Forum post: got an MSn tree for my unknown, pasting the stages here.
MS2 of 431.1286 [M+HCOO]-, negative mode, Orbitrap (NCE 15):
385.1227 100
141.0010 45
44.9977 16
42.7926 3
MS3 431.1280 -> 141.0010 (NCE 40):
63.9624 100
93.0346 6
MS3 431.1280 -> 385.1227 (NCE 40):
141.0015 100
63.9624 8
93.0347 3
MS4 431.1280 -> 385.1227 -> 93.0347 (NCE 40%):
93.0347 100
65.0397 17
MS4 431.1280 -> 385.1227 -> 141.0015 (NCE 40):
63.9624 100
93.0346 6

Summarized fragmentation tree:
C21H23N2O6S- -(C15H18N2O4)-> C6H5O2S-
C21H23N2O6S- -(CH2O2)-> C20H21N2O4S- -(C14H16N2O2)-> C6H5O2S-
1. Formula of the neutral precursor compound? C20H22N2O4S
2. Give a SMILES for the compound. CN(C)C(=O)c1cccc(C(=O)NC2CC(S(=O)(=O)c3ccccc3)C2)c1
